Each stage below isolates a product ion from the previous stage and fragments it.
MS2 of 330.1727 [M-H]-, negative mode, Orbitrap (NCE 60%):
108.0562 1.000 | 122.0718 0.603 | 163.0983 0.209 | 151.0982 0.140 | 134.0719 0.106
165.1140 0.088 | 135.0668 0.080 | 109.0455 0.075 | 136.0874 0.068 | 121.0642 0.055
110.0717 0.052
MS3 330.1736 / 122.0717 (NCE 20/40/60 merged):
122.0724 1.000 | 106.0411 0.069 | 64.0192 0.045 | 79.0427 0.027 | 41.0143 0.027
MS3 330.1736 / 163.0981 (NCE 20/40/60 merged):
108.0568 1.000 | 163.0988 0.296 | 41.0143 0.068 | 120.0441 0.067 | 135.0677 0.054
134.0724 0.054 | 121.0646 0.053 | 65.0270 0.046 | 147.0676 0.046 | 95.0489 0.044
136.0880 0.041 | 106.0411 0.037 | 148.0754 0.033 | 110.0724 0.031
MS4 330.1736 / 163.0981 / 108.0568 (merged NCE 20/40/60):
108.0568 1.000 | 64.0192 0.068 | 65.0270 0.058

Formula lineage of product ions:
C17H21FN5O-, minus C11H13FN2O gives C6H8N3-
C17H21FN5O-, minus C9H10FNO gives C8H11N4-, minus C3H5N gives C5H6N3-
formula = C17H22FN5O
smiles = Cc1nc(C2CCN(CC(=O)NCc3ccc(C)c(F)c3)C2)n[nH]1
